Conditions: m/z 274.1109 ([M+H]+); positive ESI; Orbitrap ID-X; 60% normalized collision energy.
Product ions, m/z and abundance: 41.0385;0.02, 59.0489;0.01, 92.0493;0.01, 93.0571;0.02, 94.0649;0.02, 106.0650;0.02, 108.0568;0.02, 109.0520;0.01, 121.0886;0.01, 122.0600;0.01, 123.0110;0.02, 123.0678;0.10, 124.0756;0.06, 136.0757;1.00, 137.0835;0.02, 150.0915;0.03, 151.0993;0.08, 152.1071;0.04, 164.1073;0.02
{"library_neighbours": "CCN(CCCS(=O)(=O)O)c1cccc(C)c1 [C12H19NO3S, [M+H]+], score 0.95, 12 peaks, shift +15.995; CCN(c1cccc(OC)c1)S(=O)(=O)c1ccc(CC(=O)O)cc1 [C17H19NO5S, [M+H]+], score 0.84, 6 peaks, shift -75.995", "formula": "C12H19NO4S", "fragments": "151.0993 C9H13NO+; 136.0757 C8H10NO+; 123.0678 C7H9NO+", "smiles": "CCN(CCCS(=O)(=O)O)c1cccc(OC)c1"}
